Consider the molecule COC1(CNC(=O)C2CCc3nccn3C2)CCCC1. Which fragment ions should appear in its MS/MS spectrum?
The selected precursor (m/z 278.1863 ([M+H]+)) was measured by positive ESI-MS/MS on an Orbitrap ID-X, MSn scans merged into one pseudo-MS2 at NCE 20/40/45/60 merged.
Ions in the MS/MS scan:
strong (30-100%): 121.0760 / 149.0709 / 246.1601 / 278.1861
medium (5-30%): 81.0447 / 81.0698 / 82.0525 / 95.0603 / 98.0963 / 106.0525 / 109.0760 / 137.0709
